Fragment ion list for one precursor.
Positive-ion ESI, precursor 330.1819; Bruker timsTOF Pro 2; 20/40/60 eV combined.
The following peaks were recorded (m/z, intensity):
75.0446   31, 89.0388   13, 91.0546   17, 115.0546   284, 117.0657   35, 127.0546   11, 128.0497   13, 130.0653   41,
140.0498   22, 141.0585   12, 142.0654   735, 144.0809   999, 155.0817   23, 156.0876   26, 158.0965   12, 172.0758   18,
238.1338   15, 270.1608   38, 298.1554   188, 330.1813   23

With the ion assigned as [M+H]+, the free molecule has mass 330.1819 - 1.0073 = 329.1746.
Accurate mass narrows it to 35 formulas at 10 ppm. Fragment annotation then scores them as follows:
C9H25FN7O3P +1.7 ppm, 95%
C18H23N3O3 +2.1 ppm, 98%
C9H28N7O2PS -5.0 ppm, 73%
C12H24N7O2P +5.2 ppm, 68%
C16H20FN7 -5.5 ppm, 85%
Selected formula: C18H23N3O3 (error +2.1 ppm, RDBE 9).
Peak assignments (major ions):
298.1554 C17H20N3O2+, loss of methanol (CH4O)
270.1608 C16H20N3O+, loss of C2H4O2
144.0809 C10H10N+, loss of C8H14N2O3
142.0654 C10H8N+, loss of C8H16N2O3
130.0653 C9H8N+, loss of C9H16N2O3
75.0446 C3H7O2+, loss of C15H17N3O
For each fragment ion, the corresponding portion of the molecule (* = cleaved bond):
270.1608 *C(*)C(=O)N1CCN(Cc2cnc3ccccc3c2)CC1
144.0809 *Cc1cnc2ccccc2c1
142.0654 *Cc1cnc2ccccc2c1
130.0653 *c1cnc2ccccc2c1
The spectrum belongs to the C18H23N3O3 compound COC(OC)C(=O)N1CCN(Cc2cnc3ccccc3c2)CC1.
